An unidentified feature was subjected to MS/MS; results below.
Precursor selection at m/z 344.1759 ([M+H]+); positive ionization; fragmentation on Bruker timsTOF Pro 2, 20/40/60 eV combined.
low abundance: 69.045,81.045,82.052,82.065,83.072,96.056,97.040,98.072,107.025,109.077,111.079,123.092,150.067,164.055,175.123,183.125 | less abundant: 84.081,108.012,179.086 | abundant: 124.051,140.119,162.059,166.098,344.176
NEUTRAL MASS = 343.1678
PRECURSOR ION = C14H26N5O3S+
FRAGMENTS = 166.098 C8H12N3O+; 162.059 C6H12NO2S+; 124.051 C5H6N3O+
DIAGNOSTIC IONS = 84.081 = tetrahydropyridinium (piperidine type)
FORMULA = C14H25N5O3S
RDBE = 5
GROUPS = sulfonamide, urea, piperidine, pyrazole
SMILES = CC(C)c1nn(C)cc1NC(=O)NC1CCN(S(C)(=O)=O)CC1
